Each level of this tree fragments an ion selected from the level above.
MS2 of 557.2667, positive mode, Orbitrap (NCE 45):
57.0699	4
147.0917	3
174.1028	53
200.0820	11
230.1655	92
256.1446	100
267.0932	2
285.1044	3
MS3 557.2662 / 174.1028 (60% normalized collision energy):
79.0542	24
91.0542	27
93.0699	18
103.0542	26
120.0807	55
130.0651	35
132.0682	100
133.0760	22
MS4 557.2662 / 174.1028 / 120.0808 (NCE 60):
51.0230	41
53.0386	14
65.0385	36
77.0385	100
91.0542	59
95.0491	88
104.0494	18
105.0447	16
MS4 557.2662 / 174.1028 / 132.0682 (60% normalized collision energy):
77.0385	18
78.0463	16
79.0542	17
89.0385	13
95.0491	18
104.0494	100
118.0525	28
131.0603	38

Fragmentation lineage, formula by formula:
C31H34FN6O3+, minus C21H22FN3O3 gives C10H12N3+, minus C2H2N2 gives C8H10N+
C31H34FN6O3+, minus C21H22FN3O3 gives C10H12N3+, minus C2H4N gives C8H8N2+
adduct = [M+H]+
formula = C31H33FN6O3
name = Pexmetinib
smiles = Cc1ccc(-n2nc(C(C)(C)C)cc2NC(=O)NCc2cc(F)ccc2Oc2ccc3c(cnn3CCO)c2)cc1
